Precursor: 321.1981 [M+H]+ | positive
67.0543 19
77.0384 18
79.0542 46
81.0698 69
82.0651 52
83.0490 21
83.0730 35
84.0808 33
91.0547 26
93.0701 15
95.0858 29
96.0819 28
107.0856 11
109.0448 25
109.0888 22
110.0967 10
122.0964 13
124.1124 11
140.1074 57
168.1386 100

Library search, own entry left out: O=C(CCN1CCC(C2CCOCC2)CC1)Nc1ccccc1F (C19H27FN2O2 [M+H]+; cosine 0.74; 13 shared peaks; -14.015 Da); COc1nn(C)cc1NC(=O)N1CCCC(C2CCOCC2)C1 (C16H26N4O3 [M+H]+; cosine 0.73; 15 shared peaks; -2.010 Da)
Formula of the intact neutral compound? C18H25FN2O2
Key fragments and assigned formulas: 168.1386 C10H18NO+; 140.1074 C8H14NO+; 95.0858 C7H11+; 84.0808 C5H10N+; 83.0730 C5H9N+; 82.0651 C5H8N+; 81.0698 C6H9+; 79.0542 C6H7+
Proposed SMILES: O=C(CN1CCC(C2CCOCC2)C1)NCc1ccccc1F
Identify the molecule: N-[(2-fluorophenyl)methyl]-2-[3-(oxan-4-yl)pyrrolidin-1-yl]acetamide
MS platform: Bruker timsTOF Pro 2
Which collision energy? 60 eV
Collision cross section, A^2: 184.8
